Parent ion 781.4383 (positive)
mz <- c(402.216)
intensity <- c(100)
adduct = [2M+Na]+
neutral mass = 379.2260
formula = C23H29N3O2
instrument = Bruker timsTOF Pro 2
collision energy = 20 eV
ccs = 274.0
